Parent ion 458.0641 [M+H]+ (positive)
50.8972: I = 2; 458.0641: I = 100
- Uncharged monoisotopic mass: 457.0572
- Suggest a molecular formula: C20H20BrN5OS
- Putative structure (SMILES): COc1c(-c2nn3c(C4CCN(C)CC4)nnc3s2)cc2ccccc2c1Br
- Instrument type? Orbitrap ID-X
- Collision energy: NCE 20
